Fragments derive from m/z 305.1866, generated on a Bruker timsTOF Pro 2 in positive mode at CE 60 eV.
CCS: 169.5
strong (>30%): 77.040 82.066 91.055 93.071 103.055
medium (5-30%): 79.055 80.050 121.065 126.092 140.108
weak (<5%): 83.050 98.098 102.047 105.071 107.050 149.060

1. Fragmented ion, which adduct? [M+H]+
2. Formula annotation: C17H24N2O3
3. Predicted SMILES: CNC(=O)CC1CCN(C(C(=O)O)c2ccccc2C)CC1
4. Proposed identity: 2-{4-[(methylcarbamoyl)methyl]piperidin-1-yl}-2-(2-methylphenyl)acetic acid
